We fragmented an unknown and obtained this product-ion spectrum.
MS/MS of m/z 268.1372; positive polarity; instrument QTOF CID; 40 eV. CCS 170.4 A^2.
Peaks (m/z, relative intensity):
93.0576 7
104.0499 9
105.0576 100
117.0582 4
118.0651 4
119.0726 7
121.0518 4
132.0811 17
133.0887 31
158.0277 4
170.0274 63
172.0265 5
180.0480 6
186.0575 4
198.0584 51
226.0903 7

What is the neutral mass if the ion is [M+H-H2O]+? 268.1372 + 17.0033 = 285.1405 Da.
formula_candidates=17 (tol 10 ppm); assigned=C14H23NO3S; error=+2.2 ppm; rdbe=4
Fragment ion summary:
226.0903 C11H16NO2S+, loss of propene (C3H6)
198.0584 C9H12NO2S+, loss of C5H10
170.0274 C7H8NO2S+, loss of C7H14
133.0887 C9H11N+, loss of C5H11O2S
132.0811 C9H10N+, loss of C5H12O2S
119.0726 C8H9N+, loss of C6H13O2S
105.0576 C7H7N+, loss of C7H15O2S
104.0499 C7H6N+, loss of C7H16O2S
93.0576 C6H7N+, loss of C8H15O2S
Which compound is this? 1-{[4-(ethanesulfonyl)phenyl]amino}-2,3-dimethylbutan-2-ol, C14H23NO3S, SMILES CCS(=O)(=O)c1ccc(NCC(C)(O)C(C)C)cc1.
